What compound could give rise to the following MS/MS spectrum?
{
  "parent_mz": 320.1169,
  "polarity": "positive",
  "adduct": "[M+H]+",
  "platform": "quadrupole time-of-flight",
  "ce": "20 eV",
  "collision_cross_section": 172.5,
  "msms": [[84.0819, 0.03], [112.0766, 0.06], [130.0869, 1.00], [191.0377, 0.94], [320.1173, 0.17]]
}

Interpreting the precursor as [M+H]+ gives M = 320.1169 - 1.0073, i.e. 319.1096 Da.
55 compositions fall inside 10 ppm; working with C16H18ClN3O2 (+2.7 ppm; RDBE 9).
Reading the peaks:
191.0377 C10H8ClN2+, loss of C6H11NO2
130.0869 C6H12NO2+, loss of C10H7ClN2
112.0766 C6H10NO+, loss of C10H9ClN2O
Explained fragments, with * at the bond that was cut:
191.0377 *Cc1c[nH]nc1-c1cccc(Cl)c1
130.0869 *N1CCC(C)(C(=O)O)C1
112.0766 *C(=O)C1(C)CCN(*)C1
The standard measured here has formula C16H18ClN3O2 and structure c1ccc(Cl)cc1-c1n[nH]cc1CN1CCC(C)(C(=O)O)C1.
